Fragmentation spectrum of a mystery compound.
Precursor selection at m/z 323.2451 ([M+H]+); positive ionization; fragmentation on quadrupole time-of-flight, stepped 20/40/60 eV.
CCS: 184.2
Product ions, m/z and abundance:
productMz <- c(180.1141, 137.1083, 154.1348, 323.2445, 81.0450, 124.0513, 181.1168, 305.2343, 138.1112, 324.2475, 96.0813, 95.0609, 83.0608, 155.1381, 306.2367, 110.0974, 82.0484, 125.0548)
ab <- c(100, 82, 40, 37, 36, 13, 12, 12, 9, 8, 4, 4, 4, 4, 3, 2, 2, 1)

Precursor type [M+H]+; M(neutral) = 323.2451 - 1.0073 = 322.2378 Da.
Even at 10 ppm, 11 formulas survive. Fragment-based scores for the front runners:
C15H35N2O3P -2.2 ppm, 45%
C17H30N4O2 +2.9 ppm, 89%
C22H30N2 -9.5 ppm, 39%
The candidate C17H30N4O2 wins on explained fragment intensity; error +2.9 ppm, RDBE 5.
Can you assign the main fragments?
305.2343 C17H29N4O+, loss of water (H2O)
180.1141 C9H14N3O+, loss of C8H17NO
154.1348 C8H16N3+, loss of C9H15NO2
137.1083 C8H13N2+, loss of C9H18N2O2
124.0513 C5H6N3O+, loss of C12H25NO
96.0813 C6H10N+, loss of C11H21N3O2
95.0609 C5H7N2+, loss of C12H24N2O2
83.0608 C4H7N2+, loss of C13H24N2O2
81.0450 C4H5N2+, loss of C13H26N2O2
Annotated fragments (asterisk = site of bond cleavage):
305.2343 *C1(CNC(=O)NCc2nccn2CC(C)C)CCCCCC1
180.1141 *C(=O)NCc1nccn1CC(C)C
154.1348 *NCc1nccn1CC(C)C
137.1083 *Cc1nccn1CC(C)C
Structure: CC(C)Cn1ccnc1CNC(=O)NCC1(O)CCCCCC1 (C17H30N4O2).
